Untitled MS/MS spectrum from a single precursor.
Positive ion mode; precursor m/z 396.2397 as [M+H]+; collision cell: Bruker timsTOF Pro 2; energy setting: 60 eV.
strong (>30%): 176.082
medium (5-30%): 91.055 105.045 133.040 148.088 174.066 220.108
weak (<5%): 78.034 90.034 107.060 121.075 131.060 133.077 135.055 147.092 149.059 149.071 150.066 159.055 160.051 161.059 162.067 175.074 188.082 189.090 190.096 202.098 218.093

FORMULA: C22H29N5O2
SMILES: n1c(N2CCOCC2)ccc(NC(=O)N2CCN(Cc3ccccc3)CC2)c1C
